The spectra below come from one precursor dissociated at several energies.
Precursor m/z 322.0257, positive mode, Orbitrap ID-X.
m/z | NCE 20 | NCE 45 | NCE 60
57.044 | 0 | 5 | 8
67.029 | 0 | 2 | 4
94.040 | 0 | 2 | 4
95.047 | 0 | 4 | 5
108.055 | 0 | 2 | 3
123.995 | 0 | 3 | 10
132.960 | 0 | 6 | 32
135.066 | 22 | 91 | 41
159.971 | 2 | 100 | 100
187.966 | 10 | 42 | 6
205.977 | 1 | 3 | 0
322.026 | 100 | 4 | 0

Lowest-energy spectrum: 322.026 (C13H10Cl2N5O+) on top. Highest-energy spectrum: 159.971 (C6H4Cl2N+) on top.
- Selected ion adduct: [M+H]+
- Which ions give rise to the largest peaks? 187.966 C7H4Cl2NO+, 159.971 C6H4Cl2N+, 135.066 C6H7N4+, 123.995 C6H3ClN+
- Formula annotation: C13H9Cl2N5O
- Structure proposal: Cc1nnc2ccc(C(=O)Nc3cccc(Cl)c3Cl)nn12
